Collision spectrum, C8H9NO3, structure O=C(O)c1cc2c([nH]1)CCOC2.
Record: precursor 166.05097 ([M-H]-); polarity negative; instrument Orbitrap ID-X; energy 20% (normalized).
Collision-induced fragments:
strong (>30%): 92.05009 136.03979 166.05028
medium (5-30%): 122.06060
